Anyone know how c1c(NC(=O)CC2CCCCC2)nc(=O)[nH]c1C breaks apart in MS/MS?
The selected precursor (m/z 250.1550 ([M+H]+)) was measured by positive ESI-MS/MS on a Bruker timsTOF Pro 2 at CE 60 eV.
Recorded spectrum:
```text
126.067 = 92% C5H8N3O+
109.040 = 100% C5H5N2O+
108.056 = 52% C5H6N3+
97.102 = 2% C7H13+
85.040 = 2%
83.061 = 30% C4H7N2+
67.029 = 2% C3H3N2+
```
CCS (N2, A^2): 165.5
